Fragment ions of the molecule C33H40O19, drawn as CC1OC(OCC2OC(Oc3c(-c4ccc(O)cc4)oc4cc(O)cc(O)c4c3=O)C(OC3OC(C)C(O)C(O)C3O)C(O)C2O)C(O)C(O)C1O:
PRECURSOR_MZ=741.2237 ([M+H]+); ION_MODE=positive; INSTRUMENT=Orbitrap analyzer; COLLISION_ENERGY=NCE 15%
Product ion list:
#m/e	RelativeIntensity	label
85.0281	4.3	C4H5O2+
129.0544	6.3	C6H9O3+
147.0649	6.0	C6H11O4+
239.0915	2.1
287.0552	100.0	C15H11O6+
293.1236	2.9	C12H21O8+
449.1079	12.3	C21H21O11+
